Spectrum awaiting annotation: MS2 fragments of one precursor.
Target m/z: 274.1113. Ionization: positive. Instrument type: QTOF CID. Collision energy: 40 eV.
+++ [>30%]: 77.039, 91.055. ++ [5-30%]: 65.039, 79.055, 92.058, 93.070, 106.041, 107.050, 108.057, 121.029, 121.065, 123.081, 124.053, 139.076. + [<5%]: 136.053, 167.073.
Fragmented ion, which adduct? [M+H]+. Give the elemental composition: C12H19NO4S. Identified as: 2,5-dimethoxy-4-methyl-N-(propan-2-yl)benzene-1-sulfonamide. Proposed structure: COc1cc(S(=O)(=O)NC(C)C)c(OC)cc1C.
